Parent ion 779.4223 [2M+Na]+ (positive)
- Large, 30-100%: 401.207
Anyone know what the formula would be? C21H26N6O
Instrument: Bruker timsTOF Pro 2
CE: 40 eV
Collision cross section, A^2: 274.5
